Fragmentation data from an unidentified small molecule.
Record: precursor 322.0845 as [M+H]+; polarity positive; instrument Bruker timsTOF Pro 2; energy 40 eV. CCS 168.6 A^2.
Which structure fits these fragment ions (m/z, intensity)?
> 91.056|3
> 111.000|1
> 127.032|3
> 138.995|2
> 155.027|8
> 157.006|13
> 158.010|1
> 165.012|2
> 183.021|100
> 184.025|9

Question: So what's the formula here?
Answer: C16H16ClNO4
Question: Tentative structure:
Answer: O=C1CC2(CCC2)C(=O)N1Cc1cc2c(cc1Cl)OCCO2
Question: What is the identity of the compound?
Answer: 6-[(7-chloro-2,3-dihydro-1,4-benzodioxin-6-yl)methyl]-6-azaspiro[3.4]octane-5,7-dione
